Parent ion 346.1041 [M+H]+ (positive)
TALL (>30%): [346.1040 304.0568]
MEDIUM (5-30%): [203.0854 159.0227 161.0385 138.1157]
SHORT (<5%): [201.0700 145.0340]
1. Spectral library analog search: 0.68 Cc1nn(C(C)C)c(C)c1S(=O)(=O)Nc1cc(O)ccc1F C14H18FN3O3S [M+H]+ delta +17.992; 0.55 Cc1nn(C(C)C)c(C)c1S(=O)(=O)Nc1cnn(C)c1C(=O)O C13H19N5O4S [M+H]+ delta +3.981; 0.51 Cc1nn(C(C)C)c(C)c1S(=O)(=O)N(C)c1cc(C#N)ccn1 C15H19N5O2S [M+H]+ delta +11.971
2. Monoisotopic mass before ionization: 345.0959
3. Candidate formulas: C17H19N3OS2 (-0.4 ppm), C9H12F5N7O2 (-1.3 ppm), C14H17F2N3O3S (+2.8 ppm), C19H20ClNOS (+4.1 ppm), C7H17F5N5O3P (-6.1 ppm); 81 CHNOPSFCl formulas within 10 ppm
4. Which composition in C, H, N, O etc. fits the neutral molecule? C14H17F2N3O3S
5. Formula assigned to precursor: C14H18F2N3O3S+
6. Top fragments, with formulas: 304.0568 C11H12F2N3O3S+, 203.0854 C8H15N2O2S+, 138.1157 C8H14N2+
7. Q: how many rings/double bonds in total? 7
8. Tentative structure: Cc1nn(C(C)C)c(C)c1S(=O)(=O)Nc1c(O)cc(F)cc1F
9. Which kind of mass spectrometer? Bruker timsTOF Pro 2
10. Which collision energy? 20 eV
11. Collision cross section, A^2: 172.0
